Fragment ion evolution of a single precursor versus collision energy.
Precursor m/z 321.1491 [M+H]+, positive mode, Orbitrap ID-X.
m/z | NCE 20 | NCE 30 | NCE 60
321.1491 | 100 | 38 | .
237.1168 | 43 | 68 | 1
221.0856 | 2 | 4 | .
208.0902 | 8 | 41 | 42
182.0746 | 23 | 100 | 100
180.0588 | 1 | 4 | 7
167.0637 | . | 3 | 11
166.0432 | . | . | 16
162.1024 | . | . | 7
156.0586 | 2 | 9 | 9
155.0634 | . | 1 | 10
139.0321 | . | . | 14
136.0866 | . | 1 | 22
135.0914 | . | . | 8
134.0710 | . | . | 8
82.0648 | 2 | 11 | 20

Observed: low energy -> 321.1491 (C14H21N6OS+) base peak; high energy -> 182.0746 (C8H12N3S+) base peak.
- Fragment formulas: 237.1168 C11H17N4S+; 208.0902 C10H14N3S+; 182.0746 C8H12N3S+; 167.0637 C8H11N2S+; 166.0432 C7H8N3S+; 139.0321 C6H7N2S+; 136.0866 C7H10N3+; 82.0648 C5H8N+
- Suggest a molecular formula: C14H20N6OS
- Suggested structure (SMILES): CSc1ncc(C)c(N2CCN(Cc3noc(C)n3)CC2)n1
